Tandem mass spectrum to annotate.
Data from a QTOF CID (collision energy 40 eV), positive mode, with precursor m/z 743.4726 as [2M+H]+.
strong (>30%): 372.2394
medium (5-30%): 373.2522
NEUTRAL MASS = 371.2321
PRECURSOR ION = C40H59N10O4+
FRAGMENTS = 372.2394 C20H30N5O2+
FORMULA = C20H29N5O2
RDBE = 9
GROUPS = amide; tertiary amine; pyridine; imidazole
SMILES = Cc1ccn2c(C(=O)NC3CCC(CNC(=O)CCN(C)C)C3)cnc2c1
